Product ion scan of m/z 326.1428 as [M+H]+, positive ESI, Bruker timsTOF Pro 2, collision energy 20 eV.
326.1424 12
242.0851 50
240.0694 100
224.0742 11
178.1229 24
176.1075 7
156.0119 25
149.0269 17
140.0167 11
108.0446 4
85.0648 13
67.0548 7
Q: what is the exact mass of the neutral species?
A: 325.1348
Q: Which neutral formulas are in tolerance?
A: C16H23NO4S (+2.3 ppm), C9H20FN7O3S (+7.0 ppm), C9H15F4N9 (-9.6 ppm); 38 CHNOPSFCl formulas within 10 ppm
Q: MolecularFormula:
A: C16H23NO4S
Q: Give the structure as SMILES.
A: CCC(C)C(=O)Nc1ccc(S(=O)(=O)CC2CCCO2)cc1
